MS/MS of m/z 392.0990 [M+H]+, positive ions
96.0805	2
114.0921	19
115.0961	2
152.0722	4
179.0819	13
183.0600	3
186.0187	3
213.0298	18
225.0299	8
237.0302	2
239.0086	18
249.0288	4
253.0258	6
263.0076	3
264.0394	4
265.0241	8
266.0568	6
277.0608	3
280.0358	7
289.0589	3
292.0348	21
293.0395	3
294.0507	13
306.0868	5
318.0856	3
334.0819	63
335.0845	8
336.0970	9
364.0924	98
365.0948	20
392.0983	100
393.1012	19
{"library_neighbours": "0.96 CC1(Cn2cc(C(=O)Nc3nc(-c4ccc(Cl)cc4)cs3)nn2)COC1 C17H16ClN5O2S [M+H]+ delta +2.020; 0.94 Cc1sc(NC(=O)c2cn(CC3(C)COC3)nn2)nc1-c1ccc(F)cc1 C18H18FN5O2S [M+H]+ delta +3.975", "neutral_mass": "391.0915", "formula": "C17H15F2N5O2S", "precursor_ion": "C17H16F2N5O2S+", "fragments": "239.0086 C10H5F2N2OS+, 213.0298 C9H7F2N2S+", "rdbe": "12", "smiles": "CC1(Cn2cc(C(=O)Nc3nc(-c4ccc(F)c(F)c4)cs3)nn2)COC1", "instrument": "Bruker timsTOF Pro 2", "collision_energy": "20 eV", "ccs": "196.3"}
